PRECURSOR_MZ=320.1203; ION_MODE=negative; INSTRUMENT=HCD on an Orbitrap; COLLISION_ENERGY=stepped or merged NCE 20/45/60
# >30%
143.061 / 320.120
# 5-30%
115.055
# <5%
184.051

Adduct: [M-H]-
Neutral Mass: 321.1277
Formula: C19H16FN3O
Rdbe: 13
Smiles: O=C(NC1CCc2ccc(F)cc21)c1cn[nH]c1-c1ccccc1
